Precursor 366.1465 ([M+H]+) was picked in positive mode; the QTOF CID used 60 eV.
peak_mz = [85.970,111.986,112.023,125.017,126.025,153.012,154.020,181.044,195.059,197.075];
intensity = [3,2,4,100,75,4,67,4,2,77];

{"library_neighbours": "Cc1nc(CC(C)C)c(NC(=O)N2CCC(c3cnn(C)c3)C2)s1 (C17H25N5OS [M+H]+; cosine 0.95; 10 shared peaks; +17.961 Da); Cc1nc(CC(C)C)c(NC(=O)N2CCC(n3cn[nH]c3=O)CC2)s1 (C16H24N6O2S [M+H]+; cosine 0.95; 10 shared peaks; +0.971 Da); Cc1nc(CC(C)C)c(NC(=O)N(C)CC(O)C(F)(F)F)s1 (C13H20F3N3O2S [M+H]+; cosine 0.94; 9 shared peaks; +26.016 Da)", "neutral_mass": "365.1385", "candidate_formulas": "C10H20FN9O3S (-0.4 ppm), C14H21F2N3O6 (-1.7 ppm), C15H22F3N3O2S (+2.0 ppm), C12H21ClF5N5 (-3.7 ppm); 86 CHNOPSFCl formulas within 10 ppm", "formula": "C15H22F3N3O2S", "fragments": "125.017 C5H5N2S+", "smiles": "C1COC(C(F)(F)F)C(C)N1C(=O)Nc1sc(C)nc1CC(C)C"}
